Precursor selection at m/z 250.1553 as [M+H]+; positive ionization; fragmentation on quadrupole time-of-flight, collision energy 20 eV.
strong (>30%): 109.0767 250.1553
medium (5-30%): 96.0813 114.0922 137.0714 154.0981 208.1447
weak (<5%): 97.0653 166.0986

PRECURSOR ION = C13H20N3O2+
FORMULA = C13H19N3O2
GROUPS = amide; alcohol; piperidine; pyrazole
SMILES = CC(C(=O)N1CCC2CC2(O)C1)c1cnn(C)c1
